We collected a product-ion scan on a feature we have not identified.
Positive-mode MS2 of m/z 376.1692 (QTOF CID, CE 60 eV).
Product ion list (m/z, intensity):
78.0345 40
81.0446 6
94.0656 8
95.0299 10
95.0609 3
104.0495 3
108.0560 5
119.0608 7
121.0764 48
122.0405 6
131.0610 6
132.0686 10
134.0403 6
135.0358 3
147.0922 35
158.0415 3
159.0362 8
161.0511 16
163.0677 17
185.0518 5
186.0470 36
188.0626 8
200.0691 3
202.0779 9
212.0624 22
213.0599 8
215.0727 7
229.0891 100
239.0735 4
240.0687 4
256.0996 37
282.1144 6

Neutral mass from [M+H]+: 376.1692 - 1.0073 = 375.1619 Da.
Q: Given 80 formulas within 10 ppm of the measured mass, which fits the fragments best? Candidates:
C17H19F2N7O 0.0 ppm, 100%
C11H21N9O6 +1.2 ppm, 88%
C19H23ClFN5 -1.8 ppm, 97%
C20H18FN7 +3.1 ppm, 100%
C13H26N7O2PS +3.4 ppm, 96%
Result: C20H18FN7 (+3.1 ppm, RDBE 15). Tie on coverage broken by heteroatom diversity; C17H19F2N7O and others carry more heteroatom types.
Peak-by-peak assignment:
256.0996 C13H11FN5+, loss of C7H8N2
213.0599 C11H6FN4+, loss of C9H13N3
147.0922 C9H11N2+, loss of C11H8FN5
121.0764 C7H9N2+, loss of C13H10FN5
119.0608 C7H7N2+, loss of C13H12FN5
95.0299 C6H4F+, loss of C14H15N7
78.0345 C5H4N+, loss of C15H15FN6
These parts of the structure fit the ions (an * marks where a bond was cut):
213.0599 *c1ncnc2c1cnn2-c1ccc(F)cc1
147.0922 *CCN(CC*)c1ccccn1
95.0299 *c1ccc(F)cc1
78.0345 *c1ccccn1
Result: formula C20H18FN7, SMILES Fc1ccc(-n2ncc3c(N4CCN(c5ccccn5)CC4)ncnc32)cc1
